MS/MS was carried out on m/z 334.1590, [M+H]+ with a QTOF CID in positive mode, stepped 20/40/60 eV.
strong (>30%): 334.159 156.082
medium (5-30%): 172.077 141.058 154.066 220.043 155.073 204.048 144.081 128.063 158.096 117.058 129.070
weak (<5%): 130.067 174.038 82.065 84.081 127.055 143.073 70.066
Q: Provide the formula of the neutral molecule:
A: C17H23N3O2S
Q: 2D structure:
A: CNCC1CCN(S(=O)(=O)c2c(C)cc(C)c3cccnc23)C1
Q: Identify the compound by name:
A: ({1-[(5,7-dimethylquinolin-8-yl)sulfonyl]pyrrolidin-3-yl}methyl)(methyl)amine
